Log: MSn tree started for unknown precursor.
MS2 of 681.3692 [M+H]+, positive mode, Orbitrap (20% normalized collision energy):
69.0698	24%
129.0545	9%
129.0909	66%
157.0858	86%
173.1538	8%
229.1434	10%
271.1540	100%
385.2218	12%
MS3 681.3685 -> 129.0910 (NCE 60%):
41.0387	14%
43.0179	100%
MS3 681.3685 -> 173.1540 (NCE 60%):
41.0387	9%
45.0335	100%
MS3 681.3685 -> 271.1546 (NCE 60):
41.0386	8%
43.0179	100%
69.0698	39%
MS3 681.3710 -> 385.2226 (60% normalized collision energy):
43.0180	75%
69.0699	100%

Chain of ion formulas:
C32H57O15+ -(C25H44O13)-> C7H13O2+
C32H57O15+ -(C22H36O13)-> C10H21O2+
C32H57O15+ -(C18H34O10)-> C14H23O5+
C32H57O15+ -(C12H24O8)-> C20H33O7+
Formula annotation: C32H56O15. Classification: Peptidomimetics / Depsipeptides. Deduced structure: CCC(C)C(OC(C)=O)C(=O)OC(C(=O)OC(C(=O)OC(C(=O)OCC(O)C(O)C(O)C(O)CO)C(C)CC)C(C)CC)C(C)CC.
